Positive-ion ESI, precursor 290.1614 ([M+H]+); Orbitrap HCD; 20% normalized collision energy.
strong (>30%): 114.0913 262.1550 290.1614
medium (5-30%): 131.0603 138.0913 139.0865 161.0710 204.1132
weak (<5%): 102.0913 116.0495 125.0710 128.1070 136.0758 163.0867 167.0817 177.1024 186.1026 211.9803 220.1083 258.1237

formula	C14H19N5O2
smiles	CC1COCCN1Cc1cn(-c2ccnc(CO)c2)nn1
